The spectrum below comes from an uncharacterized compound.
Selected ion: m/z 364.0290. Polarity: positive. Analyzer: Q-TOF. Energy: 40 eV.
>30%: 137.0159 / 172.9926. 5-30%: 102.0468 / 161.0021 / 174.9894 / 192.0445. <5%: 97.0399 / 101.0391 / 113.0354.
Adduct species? [M+H]+. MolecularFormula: C13H15Cl2N3O3S. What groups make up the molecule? aniline nitrogen; sulfonamide; benzene ring; aryl chloride. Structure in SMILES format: o1nc(N)c(S(=O)(=O)N(C)C(C)c2ccc(Cl)cc2Cl)c1C.
